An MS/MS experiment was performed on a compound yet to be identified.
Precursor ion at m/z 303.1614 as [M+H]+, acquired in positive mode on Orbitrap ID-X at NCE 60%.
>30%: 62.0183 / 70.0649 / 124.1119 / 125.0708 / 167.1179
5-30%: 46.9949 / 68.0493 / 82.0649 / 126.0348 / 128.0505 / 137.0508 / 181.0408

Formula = C16H19FN4O
Smiles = CC1CN(C2CC2)CC1NC(=O)c1ncc2c(F)cccn12
